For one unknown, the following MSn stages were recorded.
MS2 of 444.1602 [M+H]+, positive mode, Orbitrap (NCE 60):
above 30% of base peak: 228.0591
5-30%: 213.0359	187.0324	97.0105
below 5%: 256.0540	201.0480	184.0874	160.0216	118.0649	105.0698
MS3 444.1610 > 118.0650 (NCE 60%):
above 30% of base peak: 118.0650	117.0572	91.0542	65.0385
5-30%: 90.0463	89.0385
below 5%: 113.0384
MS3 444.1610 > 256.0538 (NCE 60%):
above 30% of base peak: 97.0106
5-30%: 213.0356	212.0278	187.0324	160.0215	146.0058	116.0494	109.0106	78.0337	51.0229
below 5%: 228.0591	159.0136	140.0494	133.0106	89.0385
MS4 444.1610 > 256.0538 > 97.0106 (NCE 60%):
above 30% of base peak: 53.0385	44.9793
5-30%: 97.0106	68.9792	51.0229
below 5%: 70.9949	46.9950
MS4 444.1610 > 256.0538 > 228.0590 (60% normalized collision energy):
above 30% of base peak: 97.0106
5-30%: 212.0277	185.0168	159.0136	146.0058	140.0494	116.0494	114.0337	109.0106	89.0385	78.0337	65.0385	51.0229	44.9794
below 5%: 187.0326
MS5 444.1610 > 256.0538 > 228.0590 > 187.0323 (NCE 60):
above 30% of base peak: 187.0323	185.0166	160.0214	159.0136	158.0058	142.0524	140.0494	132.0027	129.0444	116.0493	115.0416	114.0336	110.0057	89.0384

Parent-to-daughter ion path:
C23H22N7OS+ -(C15H14N6OS)-> C8H8N+
C23H22N7OS+ -(C10H12N4)-> C13H10N3OS+ -(CO)-> C12H10N3S+ -(C2H3N)-> C10H7N2S+
Q: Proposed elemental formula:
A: C23H21N7OS
Q: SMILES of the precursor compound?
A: Cc1nn(C)c2nc(-c3cccs3)cc(C(=O)NCc3ccccc3Cn3cncn3)c12
